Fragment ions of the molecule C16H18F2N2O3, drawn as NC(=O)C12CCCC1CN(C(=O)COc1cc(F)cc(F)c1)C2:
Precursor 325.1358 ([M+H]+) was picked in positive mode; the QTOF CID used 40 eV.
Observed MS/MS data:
High (>30%): [110.0967,115.0356,123.1045,143.0306,151.0994,252.1198]
Mid (5-30%): [92.0621,113.0198]
CCS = 175.1
